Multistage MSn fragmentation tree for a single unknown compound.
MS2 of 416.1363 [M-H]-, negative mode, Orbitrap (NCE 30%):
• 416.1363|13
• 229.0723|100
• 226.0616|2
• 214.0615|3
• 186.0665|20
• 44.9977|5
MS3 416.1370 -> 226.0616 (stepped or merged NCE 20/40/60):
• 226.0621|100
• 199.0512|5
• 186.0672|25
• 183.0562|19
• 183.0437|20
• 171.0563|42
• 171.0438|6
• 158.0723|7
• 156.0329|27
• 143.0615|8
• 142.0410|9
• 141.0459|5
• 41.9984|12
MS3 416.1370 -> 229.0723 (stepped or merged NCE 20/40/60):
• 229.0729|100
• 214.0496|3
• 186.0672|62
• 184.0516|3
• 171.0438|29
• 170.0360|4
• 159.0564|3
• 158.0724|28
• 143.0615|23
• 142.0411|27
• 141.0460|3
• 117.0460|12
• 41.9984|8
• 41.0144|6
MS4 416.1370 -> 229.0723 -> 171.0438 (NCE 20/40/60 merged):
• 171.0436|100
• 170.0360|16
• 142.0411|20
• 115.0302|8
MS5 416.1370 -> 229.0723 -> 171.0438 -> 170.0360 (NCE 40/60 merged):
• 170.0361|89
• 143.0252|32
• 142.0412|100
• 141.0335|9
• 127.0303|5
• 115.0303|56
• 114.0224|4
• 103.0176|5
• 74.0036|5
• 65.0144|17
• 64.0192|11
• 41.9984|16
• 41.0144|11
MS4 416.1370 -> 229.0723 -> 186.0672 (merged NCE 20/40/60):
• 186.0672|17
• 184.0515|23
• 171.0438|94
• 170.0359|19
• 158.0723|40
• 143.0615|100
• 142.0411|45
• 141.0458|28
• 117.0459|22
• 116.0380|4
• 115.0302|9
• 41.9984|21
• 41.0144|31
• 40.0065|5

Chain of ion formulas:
C22H18N5O4- -(C10H10N2O2)-> C12H8N3O2-
C22H18N5O4- -(C11H9NO2)-> C11H9N4O2- -(C2H4NO)-> C9H5N3O- -(H)-> C9H4N3O-
C22H18N5O4- -(C11H9NO2)-> C11H9N4O2- -(CHNO)-> C10H8N3O-
formula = C22H19N5O4
smiles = CC1(c2cccc(-c3noc(CN4CCc5ccccc5C4=O)n3)c2)NC(=O)NC1=O
